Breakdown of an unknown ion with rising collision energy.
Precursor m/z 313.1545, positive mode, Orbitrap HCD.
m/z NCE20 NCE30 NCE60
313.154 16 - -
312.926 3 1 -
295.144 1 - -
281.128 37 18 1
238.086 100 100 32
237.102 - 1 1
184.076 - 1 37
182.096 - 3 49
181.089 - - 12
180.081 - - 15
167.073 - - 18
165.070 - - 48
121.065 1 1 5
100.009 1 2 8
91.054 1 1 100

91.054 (C7H7+) becomes the base peak at high energy, while 238.086 (C15H12NO2+) holds that role at low energy.
adduct: [M+H]+
formula: C18H20N2O3
smiles: COCCNC(=O)c1cccc(NC(=O)Cc2ccccc2)c1
